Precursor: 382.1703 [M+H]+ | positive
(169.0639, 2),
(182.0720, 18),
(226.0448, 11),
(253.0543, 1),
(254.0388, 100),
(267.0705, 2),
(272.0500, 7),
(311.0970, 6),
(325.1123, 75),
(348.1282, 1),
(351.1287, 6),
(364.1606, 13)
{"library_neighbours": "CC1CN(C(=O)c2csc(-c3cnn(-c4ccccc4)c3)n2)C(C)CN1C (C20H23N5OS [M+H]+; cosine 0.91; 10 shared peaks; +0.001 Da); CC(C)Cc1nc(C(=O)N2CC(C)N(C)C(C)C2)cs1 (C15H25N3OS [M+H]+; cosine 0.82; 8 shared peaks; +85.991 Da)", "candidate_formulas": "C20H23N5OS (+1.8 ppm), C16H29Cl2F4N (+4.5 ppm), C18H33Cl2NOS (-7.8 ppm); 78 CHNOPSFCl formulas within 10 ppm", "formula": "C20H23N5OS", "precursor_ion": "C20H24N5OS+", "smiles": "CC1CN(C(=O)c2csc(-c3cnn(-c4ccccc4)c3)n2)CC(C)N1C", "instrument": "Bruker timsTOF Pro 2", "collision_energy": "40 eV", "ccs": "200.2"}
